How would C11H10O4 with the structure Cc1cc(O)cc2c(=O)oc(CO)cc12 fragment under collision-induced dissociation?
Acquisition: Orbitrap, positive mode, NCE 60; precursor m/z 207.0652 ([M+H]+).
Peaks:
**MAJOR, over 30%** 161.060 [C10H9O2+], 151.039, 105.070, 95.049, 79.054, 68.997, 55.018
**MODERATE, 5 to 30%** 135.044 [C8H7O2+], 107.049, 103.054, 91.054, 67.054
